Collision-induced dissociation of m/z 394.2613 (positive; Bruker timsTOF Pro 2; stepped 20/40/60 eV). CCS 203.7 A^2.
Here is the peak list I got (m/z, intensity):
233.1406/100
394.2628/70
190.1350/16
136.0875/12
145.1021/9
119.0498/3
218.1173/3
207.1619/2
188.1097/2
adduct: [M+H]+
formula: C23H31N5O
groups: aniline nitrogen, urea, benzene ring, piperidine, pyrrolidine, pyrimidine
smiles: CCc1cc(N2CCC(NC(=O)N3CCCC3c3cccc(C)c3)CC2)ncn1
name: N-[1-(6-ethylpyrimidin-4-yl)piperidin-4-yl]-2-(3-methylphenyl)pyrrolidine-1-carboxamide
